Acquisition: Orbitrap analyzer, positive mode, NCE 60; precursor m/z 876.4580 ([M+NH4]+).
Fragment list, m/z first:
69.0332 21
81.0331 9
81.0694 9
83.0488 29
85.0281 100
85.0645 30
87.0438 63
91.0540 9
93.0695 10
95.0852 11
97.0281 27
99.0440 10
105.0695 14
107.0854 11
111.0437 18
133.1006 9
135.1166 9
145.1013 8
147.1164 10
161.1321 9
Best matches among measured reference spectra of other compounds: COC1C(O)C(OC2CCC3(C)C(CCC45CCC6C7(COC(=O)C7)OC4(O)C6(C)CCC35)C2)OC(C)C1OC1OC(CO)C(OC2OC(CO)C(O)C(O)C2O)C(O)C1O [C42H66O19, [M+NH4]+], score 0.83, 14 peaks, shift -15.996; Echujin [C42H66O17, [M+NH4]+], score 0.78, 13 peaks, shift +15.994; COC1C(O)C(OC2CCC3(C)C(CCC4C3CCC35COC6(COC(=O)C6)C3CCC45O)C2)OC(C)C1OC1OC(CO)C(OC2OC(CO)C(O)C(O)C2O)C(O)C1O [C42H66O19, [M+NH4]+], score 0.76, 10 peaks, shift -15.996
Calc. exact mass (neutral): 858.4249
Formula: C42H66O18
Compound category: Lipids and lipid-like molecules > Steroids and steroid derivatives > Steroid lactones
functional_groups: lactone; alcohol; methoxy; glycoside; steroid-type tetracycle
Output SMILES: COC1CC(OC2CCC3(C)C(CCC4C3CCC3(C)C(C5=CC(=O)OC5)C(O)CC43O)C2)OC(C)C1OC1OC(COC2OC(CO)C(O)C(O)C2O)C(O)C(O)C1O
